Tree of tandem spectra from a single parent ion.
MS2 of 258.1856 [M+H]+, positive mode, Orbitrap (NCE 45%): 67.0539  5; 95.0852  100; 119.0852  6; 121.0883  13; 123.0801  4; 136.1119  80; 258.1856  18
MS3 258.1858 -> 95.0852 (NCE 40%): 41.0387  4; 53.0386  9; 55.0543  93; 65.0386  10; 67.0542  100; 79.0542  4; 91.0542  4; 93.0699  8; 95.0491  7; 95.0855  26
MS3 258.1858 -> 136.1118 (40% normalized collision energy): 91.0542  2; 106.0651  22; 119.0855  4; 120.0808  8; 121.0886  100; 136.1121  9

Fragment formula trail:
C17H24NO+ -(C10H13NO)-> C7H11+
C17H24NO+ -(C8H10O)-> C9H14N+
1. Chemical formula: C17H23NO
2. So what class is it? Prenol lipids / Monoterpenoids
3. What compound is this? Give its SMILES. Cc1cc(C)c(NC(=O)C2CC3CCC2C3)c(C)c1
